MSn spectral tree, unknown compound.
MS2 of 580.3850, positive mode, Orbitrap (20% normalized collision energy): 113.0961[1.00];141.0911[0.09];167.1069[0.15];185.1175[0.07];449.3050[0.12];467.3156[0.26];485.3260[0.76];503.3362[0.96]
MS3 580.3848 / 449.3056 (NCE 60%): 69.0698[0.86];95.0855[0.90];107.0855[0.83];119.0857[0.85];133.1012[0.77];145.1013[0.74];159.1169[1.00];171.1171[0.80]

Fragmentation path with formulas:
C32H54NO8+, minus C2H13NO5 gives C30H41O3+
Question: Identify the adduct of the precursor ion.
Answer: [M+NH4]+
Question: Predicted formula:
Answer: C32H50O8
Question: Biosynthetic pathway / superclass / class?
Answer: Terpenoids / Triterpenoids / Cucurbitane triterpenoids
Question: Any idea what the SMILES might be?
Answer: CC(=O)OC(C)(C)CCC(=O)C(C)(O)C1C(O)CC2(C)C3CC=C4C(CC(O)C(O)C4(C)C)C3(C)C(=O)CC12C
Question: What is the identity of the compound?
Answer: Cucurbitacin IIa
Question: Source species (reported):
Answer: Hemsleya pengxianensis, Hemsleya graciliflora, Hemsleya chinensis
